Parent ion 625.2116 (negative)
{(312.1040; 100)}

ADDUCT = [2M-H]-
NEUTRAL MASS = 313.1096
FORMULA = C13H19N3O4S
INSTRUMENT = Bruker timsTOF Pro 2
COLLISION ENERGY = 20 eV
CCS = 224.3
